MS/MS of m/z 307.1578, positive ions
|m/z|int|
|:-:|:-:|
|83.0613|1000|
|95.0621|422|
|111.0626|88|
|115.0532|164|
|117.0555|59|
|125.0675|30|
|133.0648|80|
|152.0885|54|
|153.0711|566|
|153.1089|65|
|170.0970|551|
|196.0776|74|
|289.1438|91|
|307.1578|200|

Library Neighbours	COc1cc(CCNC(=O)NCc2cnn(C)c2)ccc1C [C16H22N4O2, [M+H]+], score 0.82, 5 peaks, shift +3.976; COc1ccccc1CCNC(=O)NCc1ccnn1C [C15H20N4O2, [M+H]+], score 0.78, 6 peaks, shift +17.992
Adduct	[M+H]+
Formula	C15H19FN4O2
Rdbe	8
Groups	alcohol, urea, benzene ring, pyrazole, aryl fluoride
Smiles	Fc1ccccc1C(NC(=O)NCc1cnn(C)c1)C(C)O
Instrument	Bruker timsTOF Pro 2
Collision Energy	stepped 20/40/60 eV
Ccs	165.5
